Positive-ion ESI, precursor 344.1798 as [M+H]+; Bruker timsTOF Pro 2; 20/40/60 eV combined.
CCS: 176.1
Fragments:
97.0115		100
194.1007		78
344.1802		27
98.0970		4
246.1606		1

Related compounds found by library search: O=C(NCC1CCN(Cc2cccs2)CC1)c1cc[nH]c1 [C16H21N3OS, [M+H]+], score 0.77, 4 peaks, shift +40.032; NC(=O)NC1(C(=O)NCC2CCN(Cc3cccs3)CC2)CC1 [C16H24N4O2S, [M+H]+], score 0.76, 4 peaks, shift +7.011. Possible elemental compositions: C19H25N3OS (+2.0 ppm), C11H21N9O4 (+2.5 ppm), C14H25F4N3S (+5.8 ppm), C12H30N3O4PS (+8.9 ppm); 42 CHNOPSFCl formulas within 10 ppm. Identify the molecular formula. C19H25N3OS. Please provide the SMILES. c1cc(C(N)=O)ccc1CNCC1CCN(Cc2cccs2)CC1. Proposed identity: 4-{[({1-[(thiophen-2-yl)methyl]piperidin-4-yl}methyl)amino]methyl}benzamide.
